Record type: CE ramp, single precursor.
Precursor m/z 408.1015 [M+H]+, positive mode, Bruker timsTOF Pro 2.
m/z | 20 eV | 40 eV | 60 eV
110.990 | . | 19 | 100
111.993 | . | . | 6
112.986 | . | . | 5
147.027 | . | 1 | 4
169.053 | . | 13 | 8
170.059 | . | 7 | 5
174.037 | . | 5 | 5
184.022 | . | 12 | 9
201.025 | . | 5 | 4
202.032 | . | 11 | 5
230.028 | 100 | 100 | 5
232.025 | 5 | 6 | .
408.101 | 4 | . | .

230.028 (C12H8NO2S+) dominates at low energy and 110.990 (C5H3OS+) at high energy.
Q: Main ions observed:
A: 230.028 C12H8NO2S+, 202.032 C11H8NOS+, 184.022 C11H6NS+, 110.990 C5H3OS+
Q: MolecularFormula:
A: C21H17N3O4S
Q: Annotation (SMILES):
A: NC(=O)C1CN(C(=O)c2cccc(NC(=O)c3cccs3)c2)c2ccccc2O1
Q: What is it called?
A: 4-[3-(thiophene-2-amido)benzoyl]-3,4-dihydro-2H-1,4-benzoxazine-2-carboxamide
